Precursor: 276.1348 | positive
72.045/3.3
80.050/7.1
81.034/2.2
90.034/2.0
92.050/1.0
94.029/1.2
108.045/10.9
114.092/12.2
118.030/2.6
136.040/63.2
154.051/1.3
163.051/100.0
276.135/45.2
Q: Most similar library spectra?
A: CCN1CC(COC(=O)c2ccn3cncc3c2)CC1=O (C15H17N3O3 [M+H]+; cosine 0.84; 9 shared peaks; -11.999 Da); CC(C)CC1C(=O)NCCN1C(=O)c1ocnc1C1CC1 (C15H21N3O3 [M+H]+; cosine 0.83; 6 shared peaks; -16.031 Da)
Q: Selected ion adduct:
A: [M+H]+
Q: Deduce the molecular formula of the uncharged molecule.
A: C14H17N3O3
Q: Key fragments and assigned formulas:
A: 163.051 C8H7N2O2+; 114.092 C6H12NO+; 80.050 C5H6N+; 72.045 C3H6NO+
Q: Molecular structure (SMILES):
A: CC(C)NC(=O)CCOC(=O)c1ccn2cncc2c1
Q: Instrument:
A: Bruker timsTOF Pro 2
Q: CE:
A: stepped 20/40/60 eV
Q: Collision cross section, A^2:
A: 171.8
